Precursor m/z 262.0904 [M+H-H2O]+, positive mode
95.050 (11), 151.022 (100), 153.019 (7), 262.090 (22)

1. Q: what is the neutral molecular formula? C14H17NO3S
2. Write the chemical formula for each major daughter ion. 151.022 C8H7OS+, 95.050 C6H7O+
3. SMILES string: O=C(NC1CCCC1C(=O)O)c1cc2c(s1)CCC2
4. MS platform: Bruker timsTOF Pro 2
5. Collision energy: 20 eV
6. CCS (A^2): 159.7
